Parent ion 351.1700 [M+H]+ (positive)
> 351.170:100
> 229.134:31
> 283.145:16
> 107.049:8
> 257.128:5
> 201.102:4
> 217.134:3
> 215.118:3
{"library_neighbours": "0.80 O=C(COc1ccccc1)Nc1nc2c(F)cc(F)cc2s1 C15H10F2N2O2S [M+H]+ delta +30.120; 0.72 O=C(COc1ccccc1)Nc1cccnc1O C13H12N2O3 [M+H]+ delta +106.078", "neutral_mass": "350.1630", "formula": "C21H22N2O3", "fragments": "283.145 C17H19N2O2+; 229.134 C14H17N2O+; 107.049 C7H7O+", "smiles": "c1c(NC(=O)COc2ccccc2)ccc2c1N(C(=O)C1CC1)CCC2", "instrument": "Orbitrap ID-X", "collision_energy": "NCE 20%"}
